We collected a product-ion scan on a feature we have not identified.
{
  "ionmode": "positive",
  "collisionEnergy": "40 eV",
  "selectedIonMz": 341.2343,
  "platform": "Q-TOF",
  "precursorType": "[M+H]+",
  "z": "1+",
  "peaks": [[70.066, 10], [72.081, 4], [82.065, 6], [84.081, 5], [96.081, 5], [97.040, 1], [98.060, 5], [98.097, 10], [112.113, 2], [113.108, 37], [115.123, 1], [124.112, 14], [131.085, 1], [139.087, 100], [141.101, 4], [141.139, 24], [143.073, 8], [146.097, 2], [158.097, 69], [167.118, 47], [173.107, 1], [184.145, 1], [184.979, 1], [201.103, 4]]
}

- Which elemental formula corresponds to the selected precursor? C20H29N4O+
- Peak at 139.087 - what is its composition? C7H11N2O+
- What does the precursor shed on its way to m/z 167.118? C11H14N2
- Characteristic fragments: 70.066 = pyrrolinium (proline/pyrrolidine immonium)
- Give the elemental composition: C20H28N4O
- DBE: 9
- Structural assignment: Cc1ccc2c(CCNC(=O)N3CCC(N4CCCC4)C3)c[nH]c2c1
